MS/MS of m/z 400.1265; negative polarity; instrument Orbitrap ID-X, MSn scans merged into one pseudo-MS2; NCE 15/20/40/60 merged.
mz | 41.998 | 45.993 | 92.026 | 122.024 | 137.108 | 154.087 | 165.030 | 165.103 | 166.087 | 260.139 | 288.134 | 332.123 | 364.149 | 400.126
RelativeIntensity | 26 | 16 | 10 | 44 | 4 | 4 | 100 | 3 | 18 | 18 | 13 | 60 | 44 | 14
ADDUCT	[M+Cl]-
NEUTRAL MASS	365.1587
PRECURSOR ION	C17H23ClN3O6-
FRAGMENTS	364.149 C17H22N3O6-; 332.123 C16H18N3O5-; 165.030 C7H5N2O3-; 122.024 C6H4NO2-; 41.998 CNO-
NEUTRAL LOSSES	ClH (hydrogen chloride) to 364.149
DIAGNOSTIC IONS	41.998 = cyanate
FORMULA	C17H23N3O6
RDBE	8
GROUPS	ester, amide, methoxy, nitro, benzene ring
SMILES	CC(C)CC(NC(=O)CCNC(=O)c1ccc([N+](=O)[O-])cc1)C(=O)OC
